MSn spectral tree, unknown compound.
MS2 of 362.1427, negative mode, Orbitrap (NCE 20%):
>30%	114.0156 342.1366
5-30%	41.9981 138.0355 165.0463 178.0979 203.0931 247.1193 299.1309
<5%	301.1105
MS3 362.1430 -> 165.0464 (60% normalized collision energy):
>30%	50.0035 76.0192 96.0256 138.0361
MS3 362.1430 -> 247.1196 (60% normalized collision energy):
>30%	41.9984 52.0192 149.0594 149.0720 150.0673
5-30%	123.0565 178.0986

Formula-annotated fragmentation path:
C17H18F2N5O2- -(C5H3F2N)-> C12H15N4O2-
ADDUCT: [M-H]-
FORMULA: C17H19F2N5O2
SMILES: c1ncc(F)c(C(C)NC(=O)N2CCc3nn(CC)c(=O)cc3C2)c1F
